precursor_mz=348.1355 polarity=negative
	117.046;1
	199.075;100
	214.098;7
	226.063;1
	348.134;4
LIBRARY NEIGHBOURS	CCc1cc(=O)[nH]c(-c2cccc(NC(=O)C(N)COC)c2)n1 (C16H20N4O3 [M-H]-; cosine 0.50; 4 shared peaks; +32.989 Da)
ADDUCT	[M-H]-
FORMULA	C20H19N3O3
SMILES	c1cc(CC(=O)Nc2ccc(-c3nc(C)cc(=O)[nH]3)cc2)ccc1OC
INSTRUMENT	Bruker timsTOF Pro 2
COLLISION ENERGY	40 eV
CCS	219.8
